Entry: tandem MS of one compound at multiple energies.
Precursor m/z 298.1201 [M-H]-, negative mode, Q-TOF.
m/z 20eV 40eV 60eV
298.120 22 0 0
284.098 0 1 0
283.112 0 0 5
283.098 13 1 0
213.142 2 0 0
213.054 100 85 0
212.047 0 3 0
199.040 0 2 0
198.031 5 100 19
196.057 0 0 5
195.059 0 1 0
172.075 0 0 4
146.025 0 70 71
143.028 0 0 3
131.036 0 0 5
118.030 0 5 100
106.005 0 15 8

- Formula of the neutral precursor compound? C16H17N3O3
- Which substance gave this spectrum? 2-(4-methoxyphenyl)-5-{[(oxolan-2-yl)methyl]amino}-1,3-oxazole-4-carbonitrile
- Structural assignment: O(C)c1ccc(-c2nc(C#N)c(NCC3CCCO3)o2)cc1
